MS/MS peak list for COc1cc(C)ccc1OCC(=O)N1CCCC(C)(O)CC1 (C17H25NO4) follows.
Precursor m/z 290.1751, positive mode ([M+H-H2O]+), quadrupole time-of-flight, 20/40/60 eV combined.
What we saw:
77.0383, 14
79.0542, 20
91.0541, 13
95.0857, 26
96.0812, 66
110.0968, 18
112.1119, 18
135.0444, 17
136.0521, 57
138.0677, 16
138.0917, 29
151.0758, 58
152.1071, 13
153.1157, 13
208.0971, 16
290.1754, 100
CCS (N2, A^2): 168.7
